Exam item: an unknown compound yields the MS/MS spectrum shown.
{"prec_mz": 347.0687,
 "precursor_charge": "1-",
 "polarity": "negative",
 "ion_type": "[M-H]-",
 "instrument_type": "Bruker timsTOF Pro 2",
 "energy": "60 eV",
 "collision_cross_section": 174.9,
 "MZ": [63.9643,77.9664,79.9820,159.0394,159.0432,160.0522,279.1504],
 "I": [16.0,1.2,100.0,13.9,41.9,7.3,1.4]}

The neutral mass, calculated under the [M-H]- assumption, is 347.0687 + 1.0073 = 348.0760 Da.
116 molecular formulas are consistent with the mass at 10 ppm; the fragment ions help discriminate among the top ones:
C15H19F2O3PS -0.2 ppm, 99%
C14H15F3N2O3S +1.2 ppm, 99%
C12H12N8O3S +1.9 ppm, 99%
Fragment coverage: C14H15F3N2O3S equals C12H12N8O3S. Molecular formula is C14H15F3N2O3S (+1.2 ppm, RDBE 7).
Candidate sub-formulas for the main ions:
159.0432 C8H6F3-, loss of C6H8N2O3S
79.9820 H2NO2S-, loss of C14H12F3NO
63.9643 O2S-, loss of C14H14F3N2O
Fragments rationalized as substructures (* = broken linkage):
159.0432 *Cc1ccc(C(F)(F)F)cc1
79.9820 *NS(*)(=O)=O
Final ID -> Cc1noc(C)c1S(=O)(=O)NCCc1ccc(C(F)(F)F)cc1 | C14H15F3N2O3S
